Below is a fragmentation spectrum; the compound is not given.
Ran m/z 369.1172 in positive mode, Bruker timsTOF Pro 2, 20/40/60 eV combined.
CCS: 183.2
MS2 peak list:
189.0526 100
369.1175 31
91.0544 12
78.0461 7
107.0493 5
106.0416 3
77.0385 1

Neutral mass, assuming [M+H]+: 369.1172 - 1.0073 = 368.1099 Da.
Taking C16H15F3N4O3 from the 126 candidates at 10 ppm (+0.8 ppm error, RDBE 10).
Diagnostic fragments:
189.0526 C9H8F3O+, loss of C7H8N4O2
107.0493 C7H7O+, loss of C9H9F3N4O2
91.0544 C7H7+, loss of C9H9F3N4O3; benzyl/tropylium
For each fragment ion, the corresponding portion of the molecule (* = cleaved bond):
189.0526 *Cc1cccc(OCC(F)(F)F)c1
91.0544 *Cc1cccc(*)c1
Annotation: Cn1c(=O)c2c(ncn2Cc2cccc(OCC(F)(F)F)c2)n(C)c1=O, C16H15F3N4O3
